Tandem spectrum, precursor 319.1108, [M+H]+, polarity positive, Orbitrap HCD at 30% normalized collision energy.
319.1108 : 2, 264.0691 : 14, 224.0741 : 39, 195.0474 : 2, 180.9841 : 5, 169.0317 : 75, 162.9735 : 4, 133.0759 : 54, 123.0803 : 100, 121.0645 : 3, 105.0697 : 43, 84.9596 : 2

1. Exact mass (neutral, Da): 318.1038
2. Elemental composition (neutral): C16H18N2O3S
3. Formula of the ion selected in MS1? C16H19N2O3S+
4. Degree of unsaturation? 9
5. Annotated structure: Cc1ccc(C)c(S(=O)(=O)N2CC(Oc3ccncc3)C2)c1
